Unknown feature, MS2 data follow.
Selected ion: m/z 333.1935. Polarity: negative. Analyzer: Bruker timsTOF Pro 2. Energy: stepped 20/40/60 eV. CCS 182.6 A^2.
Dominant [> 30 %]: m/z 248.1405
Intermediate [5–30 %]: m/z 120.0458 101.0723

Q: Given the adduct [M-H]-, what is the neutral mass? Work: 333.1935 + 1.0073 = 334.2008 Da.
Mass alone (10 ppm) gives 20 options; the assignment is C17H26N4O3, error +0.9 ppm, RDBE 7.
Major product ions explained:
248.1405 C13H18N3O2-, loss of C4H7NO
120.0458 C7H6NO-, loss of C10H19N3O2
101.0723 C4H9N2O-, loss of C13H16N2O2
Match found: C17H26N4O3 / C(=O)(NCCC)NC(C)(C)C(=O)NCCNC(=O)c1ccccc1
